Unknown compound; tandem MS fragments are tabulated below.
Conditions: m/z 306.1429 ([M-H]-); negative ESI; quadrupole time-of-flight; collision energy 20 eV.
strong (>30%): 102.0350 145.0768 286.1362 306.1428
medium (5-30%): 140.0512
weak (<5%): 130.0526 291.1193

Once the [M-H]- adduct is accounted for, M = 306.1429 + 1.0073 = 307.1502 Da.
Formula: C16H19F2N3O, +1.8 ppm, RDBE 8 (one of 21 candidates at 10 ppm).
Here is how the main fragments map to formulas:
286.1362 C16H17FN3O-, loss of hydrogen fluoride (FH)
145.0768 C9H9N2-, loss of C7H9F2NO
140.0512 C7H7FNO-, loss of C9H11FN2
130.0526 C8H6N2-, loss of C8H12F2NO
102.0350 C7H4N-, loss of C9H14F2N2O
Substructures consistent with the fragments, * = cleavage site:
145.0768 *N(C)Cc1ccc(C#N)cc1
130.0526 *N(*)Cc1ccc(C#N)cc1
102.0350 *c1ccc(C#N)cc1
Record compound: 3-[(4-cyanophenyl)methyl]-1-(4,4-difluorocyclohexyl)-3-methylurea [C16H19F2N3O] CN(Cc1ccc(C#N)cc1)C(=O)NC1CCC(F)(F)CC1
